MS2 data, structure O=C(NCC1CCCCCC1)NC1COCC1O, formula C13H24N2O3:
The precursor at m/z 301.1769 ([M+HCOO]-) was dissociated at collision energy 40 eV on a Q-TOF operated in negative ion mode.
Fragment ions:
big peaks, >30% | 100.0397 [C4H6NO2-] 98.0249 [C4H4NO2-]
mid-size peaks, 5-30% | 255.1699 [C13H23N2O3-] 128.0339 [C5H6NO3-]
Ion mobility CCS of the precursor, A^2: 175.3
